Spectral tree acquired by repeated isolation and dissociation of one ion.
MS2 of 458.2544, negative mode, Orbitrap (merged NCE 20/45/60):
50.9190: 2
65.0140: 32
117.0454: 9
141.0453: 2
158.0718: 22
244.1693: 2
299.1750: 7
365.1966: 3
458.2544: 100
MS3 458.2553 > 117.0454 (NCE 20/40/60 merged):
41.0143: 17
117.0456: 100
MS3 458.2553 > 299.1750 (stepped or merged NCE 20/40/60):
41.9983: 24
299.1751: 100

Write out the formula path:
C27H32N5O2- -(C20H27N3O2)-> C7H5N2-
C27H32N5O2- -(C9H9N3)-> C18H23N2O2-
- Which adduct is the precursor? [M-H]-
- Candidate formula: C27H33N5O2
- Compound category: Azoles / Pyrazoles
- What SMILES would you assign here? Nc1c(C(=O)NCc2ccc(C(=O)NCCCC3CCCCC3)cc2)cnn1-c1ccccc1
